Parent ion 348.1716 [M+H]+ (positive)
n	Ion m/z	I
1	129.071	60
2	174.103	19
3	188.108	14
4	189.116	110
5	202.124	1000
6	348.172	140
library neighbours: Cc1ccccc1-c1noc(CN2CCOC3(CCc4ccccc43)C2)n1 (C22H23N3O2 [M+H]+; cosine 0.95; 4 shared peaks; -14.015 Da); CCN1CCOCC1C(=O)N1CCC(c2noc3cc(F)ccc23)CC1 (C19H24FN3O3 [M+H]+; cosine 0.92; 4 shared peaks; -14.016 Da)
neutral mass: 347.1634
candidate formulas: C15H26ClF4NO (+1.2 ppm), C21H21N3O2 (+2.7 ppm), C16H21F4N3O (+6.5 ppm); 51 CHNOPSFCl formulas within 10 ppm
formula: C21H21N3O2
groups: tertiary amine; benzene ring; morpholine
smiles: c1ccc(-c2noc(CN3CCOC4(CCc5ccccc54)C3)n2)cc1
instrument: Bruker timsTOF Pro 2
collision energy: 20 eV
ccs: 186.9
